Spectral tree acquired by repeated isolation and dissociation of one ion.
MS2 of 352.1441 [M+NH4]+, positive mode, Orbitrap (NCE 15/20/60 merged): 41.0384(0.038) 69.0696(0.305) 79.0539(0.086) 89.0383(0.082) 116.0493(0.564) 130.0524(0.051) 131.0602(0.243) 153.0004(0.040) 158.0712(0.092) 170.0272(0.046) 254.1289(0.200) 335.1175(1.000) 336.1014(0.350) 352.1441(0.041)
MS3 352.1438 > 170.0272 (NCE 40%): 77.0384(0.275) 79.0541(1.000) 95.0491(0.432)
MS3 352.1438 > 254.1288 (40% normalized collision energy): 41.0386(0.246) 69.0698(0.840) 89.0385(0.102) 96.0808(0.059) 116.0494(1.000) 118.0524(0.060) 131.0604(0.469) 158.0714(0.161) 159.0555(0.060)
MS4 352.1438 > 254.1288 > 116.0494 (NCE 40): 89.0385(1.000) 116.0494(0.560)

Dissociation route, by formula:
C15H22N5O3S+ -(C8H14N4O)-> C7H8NO2S+
C15H22N5O3S+ -(H6N2O2S)-> C15H16N3O+
formula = C15H18N4O3S
smiles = CCC(C#N)(CC)c1nc(Cc2cccc(S(N)(=O)=O)c2)no1
